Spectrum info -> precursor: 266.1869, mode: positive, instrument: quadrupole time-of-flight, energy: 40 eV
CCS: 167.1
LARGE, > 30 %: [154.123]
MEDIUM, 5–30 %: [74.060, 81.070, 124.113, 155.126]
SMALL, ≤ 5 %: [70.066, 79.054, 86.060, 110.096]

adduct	[M+H]+
formula	C14H23N3O2
smiles	CC(C)c1nnc(CN2CCOC3(CCCC3)C2)o1
